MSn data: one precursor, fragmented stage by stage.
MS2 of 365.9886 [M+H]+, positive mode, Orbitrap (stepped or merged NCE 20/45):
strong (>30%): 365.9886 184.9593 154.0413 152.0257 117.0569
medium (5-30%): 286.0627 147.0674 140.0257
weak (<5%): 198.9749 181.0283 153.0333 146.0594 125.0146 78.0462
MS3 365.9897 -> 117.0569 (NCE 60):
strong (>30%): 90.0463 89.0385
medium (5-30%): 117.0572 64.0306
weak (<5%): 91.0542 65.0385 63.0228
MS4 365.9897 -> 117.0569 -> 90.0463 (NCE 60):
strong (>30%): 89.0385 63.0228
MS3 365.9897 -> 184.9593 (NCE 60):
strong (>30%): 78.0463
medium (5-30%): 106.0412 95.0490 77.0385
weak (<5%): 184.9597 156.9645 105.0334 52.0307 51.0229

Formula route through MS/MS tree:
C16H14BrClNO2+ -(C8H7BrClO2)-> C8H7N+ -(CHN)-> C7H6+
C16H14BrClNO2+ -(C9H8ClNO)-> C7H6BrO+
Formula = C16H13BrClNO2
Smiles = Cc1cccc(Cl)c1N1Cc2cc(Br)ccc2OCC1=O
